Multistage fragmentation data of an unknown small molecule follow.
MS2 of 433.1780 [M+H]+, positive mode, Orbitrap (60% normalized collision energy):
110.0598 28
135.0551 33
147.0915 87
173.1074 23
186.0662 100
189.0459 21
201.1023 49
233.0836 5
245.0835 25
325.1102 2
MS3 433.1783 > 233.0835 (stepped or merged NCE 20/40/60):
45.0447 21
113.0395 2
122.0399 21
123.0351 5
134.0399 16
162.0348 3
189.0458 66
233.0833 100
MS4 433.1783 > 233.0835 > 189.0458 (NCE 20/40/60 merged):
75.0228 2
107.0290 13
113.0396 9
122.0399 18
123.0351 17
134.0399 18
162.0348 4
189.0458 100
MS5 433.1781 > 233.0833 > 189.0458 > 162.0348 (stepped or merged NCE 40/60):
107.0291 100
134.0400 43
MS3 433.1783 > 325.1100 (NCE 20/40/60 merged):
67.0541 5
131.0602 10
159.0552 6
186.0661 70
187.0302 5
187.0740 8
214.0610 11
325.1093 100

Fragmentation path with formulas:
C23H22FN6O2+ -(C6H8N2)-> C17H14FN4O2+
Formula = C23H21FN6O2
Smiles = Cc1cccc(NC(=O)C2CCCN(c3ncnc4onc(-c5ccc(F)cc5)c34)C2)n1
Name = 1-[3-(4-fluorophenyl)-[1,2]oxazolo[5,4-d]pyrimidin-4-yl]-N-(6-methylpyridin-2-yl)piperidine-3-carboxamide
